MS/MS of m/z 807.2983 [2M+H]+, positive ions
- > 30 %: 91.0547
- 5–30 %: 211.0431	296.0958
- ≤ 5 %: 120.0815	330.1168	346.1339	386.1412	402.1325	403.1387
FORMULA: C21H25NO5S
DIAGNOSTIC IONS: 91.0547 = benzyl/tropylium
NAME: 3-{N-benzyl-1-[4-(propane-2-sulfonyl)phenyl]formamido}-2-methylpropanoic acid
SMILES: CC(CN(Cc1ccccc1)C(=O)c1ccc(S(=O)(=O)C(C)C)cc1)C(=O)O
INSTRUMENT: Bruker timsTOF Pro 2
COLLISION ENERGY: 60 eV
CCS: 279.9
